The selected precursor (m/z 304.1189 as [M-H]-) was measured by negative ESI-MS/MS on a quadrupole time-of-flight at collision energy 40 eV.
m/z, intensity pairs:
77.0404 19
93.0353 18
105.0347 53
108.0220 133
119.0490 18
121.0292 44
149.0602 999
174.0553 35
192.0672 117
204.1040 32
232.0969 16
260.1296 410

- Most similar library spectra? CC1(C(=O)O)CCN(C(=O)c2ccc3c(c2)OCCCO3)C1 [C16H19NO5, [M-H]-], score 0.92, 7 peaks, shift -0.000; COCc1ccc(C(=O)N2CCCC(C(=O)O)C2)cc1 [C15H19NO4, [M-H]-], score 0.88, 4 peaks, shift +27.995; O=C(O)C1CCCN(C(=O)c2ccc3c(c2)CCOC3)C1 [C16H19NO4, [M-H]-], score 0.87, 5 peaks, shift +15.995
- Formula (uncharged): C16H19NO5
- What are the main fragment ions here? 260.1296 C15H18NO3-, 204.1040 C12H14NO2-, 192.0672 C10H10NO3-, 174.0553 C10H8NO2-, 149.0602 C9H9O2-, 121.0292 C7H5O2-, 108.0220 C6H4O2-, 105.0347 C7H5O-
- Determine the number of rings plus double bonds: 8
- Structure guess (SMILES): c1(C(=O)N2CCCC2CC(=O)O)ccc2c(c1)OCCCO2
- So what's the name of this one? 2-[1-(3,4-dihydro-2H-1,5-benzodioxepine-7-carbonyl)pyrrolidin-2-yl]acetic acid
